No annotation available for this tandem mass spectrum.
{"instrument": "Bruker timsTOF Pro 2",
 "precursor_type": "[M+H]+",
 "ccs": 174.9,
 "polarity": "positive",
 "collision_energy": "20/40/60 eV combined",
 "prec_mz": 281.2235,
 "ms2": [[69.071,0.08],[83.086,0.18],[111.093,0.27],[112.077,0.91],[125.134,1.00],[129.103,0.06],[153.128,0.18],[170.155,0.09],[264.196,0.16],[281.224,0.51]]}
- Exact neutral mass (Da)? 280.2151
- Formula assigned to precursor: C16H29N2O2+
- Dominant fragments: 264.196 C16H26NO2+, 170.155 C10H20NO+, 153.128 C10H17O+, 125.134 C9H17+, 112.077 C6H10NO+, 111.093 C6H11N2+, 83.086 C6H11+, 69.071 C5H9+
- What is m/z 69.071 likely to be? C5H9+
- Which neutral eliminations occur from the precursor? H3N (ammonia) to 264.196
- Which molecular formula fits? C16H28N2O2
- What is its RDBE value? 4
- functional_groups: amide
- Structure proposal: CC1CC(C(=O)NCC2(CC(N)=O)CC2)CC(C)(C)C1
